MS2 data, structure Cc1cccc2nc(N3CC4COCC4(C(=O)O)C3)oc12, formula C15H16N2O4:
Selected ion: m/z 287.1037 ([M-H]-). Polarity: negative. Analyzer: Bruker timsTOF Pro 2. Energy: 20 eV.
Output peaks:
s, over 30%: [287.104	243.114	213.103]
m, 5 to 30%: [147.056	146.048]
w, up to 5%: [173.072]
